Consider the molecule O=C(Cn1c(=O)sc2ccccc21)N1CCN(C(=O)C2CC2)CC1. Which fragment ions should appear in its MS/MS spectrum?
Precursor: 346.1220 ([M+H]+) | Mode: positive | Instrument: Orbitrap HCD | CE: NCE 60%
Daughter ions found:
164.0164 (31, C8H6NOS+), 136.0214 (100, C7H6NS+), 109.0104 (3), 87.0913 (6, C4H11N2+), 69.0331 (23, C4H5O+)
